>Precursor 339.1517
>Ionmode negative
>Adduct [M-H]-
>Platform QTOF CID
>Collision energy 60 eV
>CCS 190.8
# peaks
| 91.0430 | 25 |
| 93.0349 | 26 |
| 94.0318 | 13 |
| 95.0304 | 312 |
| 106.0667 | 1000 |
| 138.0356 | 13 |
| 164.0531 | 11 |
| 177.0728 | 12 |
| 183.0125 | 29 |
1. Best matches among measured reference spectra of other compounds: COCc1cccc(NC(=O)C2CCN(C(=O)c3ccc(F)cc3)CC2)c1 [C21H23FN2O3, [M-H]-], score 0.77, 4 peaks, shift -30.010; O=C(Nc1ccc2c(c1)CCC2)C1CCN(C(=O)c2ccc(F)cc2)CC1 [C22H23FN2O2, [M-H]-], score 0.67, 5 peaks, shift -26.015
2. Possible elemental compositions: C12H23ClF2N6O (-0.1 ppm), C21H25O2P (-0.7 ppm), C20H21FN2O2 (+0.8 ppm), C16H27ClF2O3 (-7.9 ppm); 43 CHNOPSFCl formulas within 10 ppm
3. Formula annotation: C20H21FN2O2
4. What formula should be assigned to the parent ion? C20H20FN2O2-
5. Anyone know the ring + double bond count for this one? 11
6. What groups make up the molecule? amide; benzene ring; piperidine; aryl fluoride
7. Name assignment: 1-(4-fluorobenzoyl)-N-(3-methylphenyl)piperidine-4-carboxamide
8. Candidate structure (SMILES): Cc1cccc(NC(=O)C2CCN(C(=O)c3ccc(F)cc3)CC2)c1
